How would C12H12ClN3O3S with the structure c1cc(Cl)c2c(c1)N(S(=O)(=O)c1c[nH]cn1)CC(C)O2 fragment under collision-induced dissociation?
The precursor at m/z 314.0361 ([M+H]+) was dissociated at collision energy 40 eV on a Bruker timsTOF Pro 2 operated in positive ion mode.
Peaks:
Intense (>30%)	154.0056 [C7H5ClNO+],183.0450
Moderate (5-30%)	142.0053 [C6H5ClNO+],168.0201,182.0367 [C9H9ClNO+]
Faint (<5%)	141.0102 [C7H6ClO+],165.0112
CCS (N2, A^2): 232.8
